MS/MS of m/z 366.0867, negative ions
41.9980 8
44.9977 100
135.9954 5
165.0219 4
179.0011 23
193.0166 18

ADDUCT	[M+HCOO]-
CANDIDATE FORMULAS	C15H16ClN3O3 (+1.5 ppm), C12H23Cl2F2NS (-3.5 ppm), C11H20ClF3NO2P (+4.0 ppm), C10H17Cl2N7O (+4.2 ppm); 31 CHNOPSFCl formulas within 5 ppm
FORMULA	C15H16ClN3O3
FRAGMENTS	193.0166 C9H6ClN2O-, 179.0011 C8H4ClN2O-, 165.0219 C8H6ClN2-, 41.9980 CNO-
SMILES	O1CCCC1CNC(=O)Cn1cnc2cc(Cl)ccc2c1=O
INSTRUMENT	Orbitrap ID-X
COLLISION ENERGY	NCE 60%
